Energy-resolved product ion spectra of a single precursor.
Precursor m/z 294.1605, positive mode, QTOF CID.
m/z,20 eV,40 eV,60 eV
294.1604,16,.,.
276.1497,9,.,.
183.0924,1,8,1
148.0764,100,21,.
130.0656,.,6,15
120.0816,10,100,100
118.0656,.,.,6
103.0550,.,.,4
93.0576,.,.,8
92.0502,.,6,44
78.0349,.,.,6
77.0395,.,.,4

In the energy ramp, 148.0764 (C9H10NO+) starts as the base peak and 120.0816 (C8H10N+) ends as it.
adduct	[M+H]+
fragments	148.0764 C9H10NO+, 130.0656 C9H8N+, 120.0816 C8H10N+, 92.0502 C6H6N+
formula	C18H19N3O
smiles	Cc1[nH]c2ccccc2c1NC(=O)CCCc1ccccn1
